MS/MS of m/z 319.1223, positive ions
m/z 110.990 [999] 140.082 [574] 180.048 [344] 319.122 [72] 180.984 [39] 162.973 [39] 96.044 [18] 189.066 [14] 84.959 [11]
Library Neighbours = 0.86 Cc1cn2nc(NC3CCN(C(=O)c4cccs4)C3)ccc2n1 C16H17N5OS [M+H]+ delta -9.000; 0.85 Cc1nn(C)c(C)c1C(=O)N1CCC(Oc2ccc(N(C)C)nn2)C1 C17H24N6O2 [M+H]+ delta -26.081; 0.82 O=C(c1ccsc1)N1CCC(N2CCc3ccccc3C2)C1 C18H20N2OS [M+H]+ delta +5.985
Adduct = [M+H]+
Formula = C15H18N4O2S
Fragments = 180.048 C9H10NOS+; 140.082 C6H10N3O+; 110.990 C5H3OS+
Smiles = CN(C)c1cncc(OC2CCN(C(=O)c3cccs3)C2)n1
Instrument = Orbitrap ID-X
Collision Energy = 30% (normalized)
